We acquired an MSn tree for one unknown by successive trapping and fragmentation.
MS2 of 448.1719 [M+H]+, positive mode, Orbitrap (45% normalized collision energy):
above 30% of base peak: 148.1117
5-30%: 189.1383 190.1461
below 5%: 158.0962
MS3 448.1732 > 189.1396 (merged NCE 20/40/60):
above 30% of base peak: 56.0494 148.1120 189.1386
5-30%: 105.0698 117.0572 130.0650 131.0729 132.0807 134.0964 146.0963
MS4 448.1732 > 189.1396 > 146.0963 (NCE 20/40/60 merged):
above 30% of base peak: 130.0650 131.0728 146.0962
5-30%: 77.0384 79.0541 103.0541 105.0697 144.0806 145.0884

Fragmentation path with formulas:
C22H30N3O3S2+ -(C10H13NO3S2)-> C12H17N2+ -(C2H5N)-> C10H12N+
{"formula": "C22H29N3O3S2", "smiles": "CCC(=O)N1CCc2sc(S(=O)(=O)N3CCN(c4cc(C)ccc4C)CC3)cc2C1", "name": "1-(2-{[4-(2,5-DIMETHYLPHENYL)PIPERAZIN-1-YL]SULFONYL}-4H,5H,6H,7H-THIENO[3,2-C]PYRIDIN-5-YL)PROPAN-1-ONE"}
